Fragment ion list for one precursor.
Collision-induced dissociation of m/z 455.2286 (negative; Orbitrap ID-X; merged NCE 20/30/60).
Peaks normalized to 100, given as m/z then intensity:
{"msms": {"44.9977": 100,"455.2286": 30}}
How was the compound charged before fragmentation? [M+HCOO]-
If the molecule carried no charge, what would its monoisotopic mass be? 410.2305
Interpret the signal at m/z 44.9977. CHO2-
Interpret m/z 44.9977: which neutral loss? C22H34O7
Formula: C22H34O7
Ring/double-bond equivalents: 6
What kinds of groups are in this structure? ester; alcohol; epoxide
Library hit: Rhodojaponin II
Structure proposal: CC(=O)OC1CC23CC(C)(O)C(CCC2C(C)(O)C2C4OC4C(C)(C)C12O)C3O
